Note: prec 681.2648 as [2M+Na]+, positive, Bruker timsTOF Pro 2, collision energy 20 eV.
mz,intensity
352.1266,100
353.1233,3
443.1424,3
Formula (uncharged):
C17H19N3O4
What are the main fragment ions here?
352.1266 C17H19N3NaO4+
